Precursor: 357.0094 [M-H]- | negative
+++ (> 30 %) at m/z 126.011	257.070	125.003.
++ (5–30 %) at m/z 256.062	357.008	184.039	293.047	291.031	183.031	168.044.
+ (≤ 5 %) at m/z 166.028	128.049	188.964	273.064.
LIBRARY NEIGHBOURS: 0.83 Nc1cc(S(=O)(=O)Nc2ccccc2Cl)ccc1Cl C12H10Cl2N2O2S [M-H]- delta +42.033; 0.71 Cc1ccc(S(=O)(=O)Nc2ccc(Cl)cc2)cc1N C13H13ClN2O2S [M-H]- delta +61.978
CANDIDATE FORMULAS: C10H14Cl2FN4O3P (+0.6 ppm), C8H10F4O11 (+2.1 ppm), C17H11ClN2O3S (-3.4 ppm); 81 CHNOPSFCl formulas within 5 ppm
FORMULA: C17H11ClN2O3S
SMILES: O=C1Nc2cccc3cc(S(=O)(=O)Nc4ccccc4Cl)cc1c23
NAME: N-(2-chlorophenyl)-2-oxo-1,2-dihydrobenzo[cd]indole-4-sulfonamide
INSTRUMENT: Orbitrap ID-X
COLLISION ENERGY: 45% (normalized)
